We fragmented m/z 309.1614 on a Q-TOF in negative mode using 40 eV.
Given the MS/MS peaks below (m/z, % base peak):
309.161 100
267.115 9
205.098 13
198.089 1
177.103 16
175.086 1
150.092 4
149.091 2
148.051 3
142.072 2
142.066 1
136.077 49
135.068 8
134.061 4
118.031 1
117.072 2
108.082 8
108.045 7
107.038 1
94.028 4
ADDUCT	[M-H]-
NEUTRAL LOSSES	C3H6 (propene) to 267.115
FORMULA	C19H22N2O2
GROUPS	amide; benzene ring; pyridine; pyrrolidine
SMILES	CC(C)c1cc(C(=O)N2CCC(c3ccccc3)C2)cc(O)n1
